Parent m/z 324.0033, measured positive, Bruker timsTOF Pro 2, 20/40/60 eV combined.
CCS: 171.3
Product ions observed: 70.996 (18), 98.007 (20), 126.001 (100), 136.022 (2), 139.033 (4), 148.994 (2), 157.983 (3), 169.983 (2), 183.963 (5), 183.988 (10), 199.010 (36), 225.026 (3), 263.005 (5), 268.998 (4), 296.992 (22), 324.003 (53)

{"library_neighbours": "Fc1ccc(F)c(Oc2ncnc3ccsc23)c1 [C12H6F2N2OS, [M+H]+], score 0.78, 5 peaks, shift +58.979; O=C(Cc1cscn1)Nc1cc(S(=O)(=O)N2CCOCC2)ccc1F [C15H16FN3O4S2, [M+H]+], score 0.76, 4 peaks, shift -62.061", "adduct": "[M+H]+", "neutral_mass": "322.9954", "candidate_formulas": "C14H5F3NO3P (+0.3 ppm), C10H11ClFN3O2S2 (-1.6 ppm), C13H10ClN3OS2 (+2.0 ppm), C11H7ClN5O3P (-4.6 ppm), C9H7ClF5NO4 (-7.3 ppm); 80 CHNOPSFCl formulas within 10 ppm", "formula": "C13H10ClN3OS2", "fragments": "199.010 C8H8ClN2S+; 139.033 C6H7N2S+; 126.001 C5H4NOS+; 98.007 C4H4NS+", "smiles": "Cc1ncsc1C(=O)N(C)c1nc2cc(Cl)ccc2s1"}
